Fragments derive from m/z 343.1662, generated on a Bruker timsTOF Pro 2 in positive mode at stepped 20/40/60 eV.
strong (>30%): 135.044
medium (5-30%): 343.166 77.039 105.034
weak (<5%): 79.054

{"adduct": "[M+H]+", "formula": "C19H22N2O4", "smiles": "c1ccc(OCC)cc1CNC(=O)N(C)Cc1ccc2c(c1)OCO2", "name": "3-[(1,3-dioxaindan-5-yl)methyl]-1-[(3-ethoxyphenyl)methyl]-3-methylurea"}
